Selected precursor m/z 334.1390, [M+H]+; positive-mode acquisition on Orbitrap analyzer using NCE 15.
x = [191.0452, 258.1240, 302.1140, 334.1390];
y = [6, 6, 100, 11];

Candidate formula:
C16H19N3O5
Exercise: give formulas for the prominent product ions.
302.1140 C15H16N3O4+, 258.1240 C14H16N3O2+, 191.0452 C9H7N2O3+
Best-matching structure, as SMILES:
COC(=O)N1CCC(CNC(=O)c2cc(-c3ccco3)on2)CC1
